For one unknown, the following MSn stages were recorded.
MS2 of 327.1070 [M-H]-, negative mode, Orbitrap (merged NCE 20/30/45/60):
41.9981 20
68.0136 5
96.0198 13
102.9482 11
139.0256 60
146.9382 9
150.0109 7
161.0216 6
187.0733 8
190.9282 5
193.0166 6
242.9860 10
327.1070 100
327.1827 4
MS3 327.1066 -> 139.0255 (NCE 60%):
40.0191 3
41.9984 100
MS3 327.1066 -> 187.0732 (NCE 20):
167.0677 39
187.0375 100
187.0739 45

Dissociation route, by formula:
C14H14F3N4O2- -(C10H11F3)-> C4H3N4O2-
C14H14F3N4O2- -(C4H4N4O2)-> C10H10F3-
Best-fit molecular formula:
C14H15F3N4O2
Structure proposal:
CC(C)(C(=O)NCc1n[nH]c(=O)[nH]1)c1cccc(C(F)(F)F)c1
